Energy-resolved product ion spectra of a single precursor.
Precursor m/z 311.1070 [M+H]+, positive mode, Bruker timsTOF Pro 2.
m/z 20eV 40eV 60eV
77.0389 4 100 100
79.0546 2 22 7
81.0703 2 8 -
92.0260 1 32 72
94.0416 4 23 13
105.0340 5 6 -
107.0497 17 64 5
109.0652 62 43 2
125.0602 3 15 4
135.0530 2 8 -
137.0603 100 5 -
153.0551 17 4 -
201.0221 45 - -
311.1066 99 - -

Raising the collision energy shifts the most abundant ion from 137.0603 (C8H9O2+) to 77.0389 (C6H5+).
So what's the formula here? C14H18N2O4S
What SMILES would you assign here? COc1ccc(OC)c(S(=O)(=O)n2ccnc2C(C)C)c1
